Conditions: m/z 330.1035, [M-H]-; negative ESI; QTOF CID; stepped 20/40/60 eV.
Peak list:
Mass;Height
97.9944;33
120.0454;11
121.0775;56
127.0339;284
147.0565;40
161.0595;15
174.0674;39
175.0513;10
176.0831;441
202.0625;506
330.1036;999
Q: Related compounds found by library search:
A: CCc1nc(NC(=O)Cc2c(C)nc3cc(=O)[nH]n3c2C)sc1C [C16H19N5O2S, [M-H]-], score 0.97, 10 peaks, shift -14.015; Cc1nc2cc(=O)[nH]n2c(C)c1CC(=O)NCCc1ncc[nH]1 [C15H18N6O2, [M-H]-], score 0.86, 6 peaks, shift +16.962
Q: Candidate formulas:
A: C15H17N5O2S (+1.5 ppm), C9H23Cl2N7S (-1.5 ppm), C8H17F3N7O2P (-7.8 ppm), C15H14FN5O3 (+8.2 ppm); 57 CHNOPSFCl formulas within 10 ppm
Q: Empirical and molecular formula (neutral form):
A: C15H17N5O2S
Q: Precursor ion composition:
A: C15H16N5O2S-
Q: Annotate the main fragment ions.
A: 202.0625 C10H8N3O2-; 176.0831 C9H10N3O-; 174.0674 C9H8N3O-; 147.0565 C8H7N2O-; 127.0339 C5H7N2S-; 97.9944 C3H2N2S-
Q: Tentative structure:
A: CCc1csc(NC(=O)Cc2c(C)nc3cc(=O)[nH]n3c2C)n1
Q: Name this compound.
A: 2-{5,7-dimethyl-2-oxo-1H,2H-pyrazolo[1,5-a]pyrimidin-6-yl}-N-(4-ethyl-1,3-thiazol-2-yl)acetamide
